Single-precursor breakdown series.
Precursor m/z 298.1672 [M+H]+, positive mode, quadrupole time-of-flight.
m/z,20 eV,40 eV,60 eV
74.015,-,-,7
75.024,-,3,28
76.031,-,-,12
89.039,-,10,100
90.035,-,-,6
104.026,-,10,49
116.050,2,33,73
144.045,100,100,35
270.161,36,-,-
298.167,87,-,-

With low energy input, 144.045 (C9H6NO+) is the prominent product ion; with high energy input, 89.039 (C7H5+) is.
Question: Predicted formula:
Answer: C16H19N5O
Question: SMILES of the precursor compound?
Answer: O=C(c1ccc(-n2ccnn2)cc1)N1CCCC2CNCC21
